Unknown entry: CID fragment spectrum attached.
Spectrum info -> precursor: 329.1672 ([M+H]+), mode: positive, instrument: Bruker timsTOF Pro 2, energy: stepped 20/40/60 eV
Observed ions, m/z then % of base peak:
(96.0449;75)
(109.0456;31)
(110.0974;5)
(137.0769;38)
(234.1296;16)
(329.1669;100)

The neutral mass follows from [M+H]+ as 329.1672 - 1.0073 = 328.1599 Da.
Elemental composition C19H21FN2O2 (+3.7 ppm, RDBE 10), picked from 42 formulas within 10 ppm.
So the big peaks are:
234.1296 C14H17FNO+, loss of C5H5NO
137.0769 C9H10F+, loss of C10H12N2O2
110.0974 C7H12N+, loss of C12H10FNO2
109.0456 C7H6F+, loss of C12H16N2O2; fluorobenzyl
96.0449 C5H6NO+, loss of C14H16FNO
Cleavage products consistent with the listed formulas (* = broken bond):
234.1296 *C1CCN(C(=O)C(C)(C)c2ccc(F)cc2)C1
137.0769 *C(C)(C)c1ccc(F)cc1
96.0449 *Oc1cccnc1
The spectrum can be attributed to 2-(4-fluorophenyl)-2-methyl-1-[3-(pyridin-3-yloxy)pyrrolidin-1-yl]propan-1-one, C19H21FN2O2, CC(C)(C(=O)N1CCC(Oc2cccnc2)C1)c1ccc(F)cc1.
